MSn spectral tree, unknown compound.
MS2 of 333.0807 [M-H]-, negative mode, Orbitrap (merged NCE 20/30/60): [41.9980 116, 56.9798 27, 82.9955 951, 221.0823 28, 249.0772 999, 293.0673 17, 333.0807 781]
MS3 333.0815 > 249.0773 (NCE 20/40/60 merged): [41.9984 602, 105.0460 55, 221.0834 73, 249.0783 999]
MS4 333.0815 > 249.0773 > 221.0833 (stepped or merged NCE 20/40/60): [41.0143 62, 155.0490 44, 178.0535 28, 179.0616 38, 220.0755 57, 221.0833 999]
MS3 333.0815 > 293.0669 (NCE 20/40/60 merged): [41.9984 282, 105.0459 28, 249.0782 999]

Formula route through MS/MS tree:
C18H13N4OS- -(C4H4S)-> C14H9N4O- -(CO)-> C13H9N4-
Suggest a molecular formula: C18H14N4OS. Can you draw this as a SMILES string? Cc1c(-c2cccc(NC(=O)c3cccs3)c2)nc2ncccn12.
